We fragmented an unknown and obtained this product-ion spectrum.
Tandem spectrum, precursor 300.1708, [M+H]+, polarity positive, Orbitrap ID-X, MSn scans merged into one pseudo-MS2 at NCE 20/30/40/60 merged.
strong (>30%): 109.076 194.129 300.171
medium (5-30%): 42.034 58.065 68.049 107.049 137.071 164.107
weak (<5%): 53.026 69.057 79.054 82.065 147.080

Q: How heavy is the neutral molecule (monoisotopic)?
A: 299.1634
Q: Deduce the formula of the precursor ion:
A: C17H22N3O2+
Q: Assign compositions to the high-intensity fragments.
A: 194.129 C10H16N3O+; 164.107 C10H14NO+; 137.071 C7H9N2O+; 109.076 C6H9N2+; 58.065 C3H8N+
Q: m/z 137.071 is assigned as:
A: C7H9N2O+
Q: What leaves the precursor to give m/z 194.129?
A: C7H6O
Q: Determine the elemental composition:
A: C17H21N3O2
Q: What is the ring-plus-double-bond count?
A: 9
Q: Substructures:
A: amide; benzene ring; pyrazole
Q: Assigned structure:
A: Cc1n[nH]c(C)c1CC(=O)N1Cc2ccccc2OC(C)C1
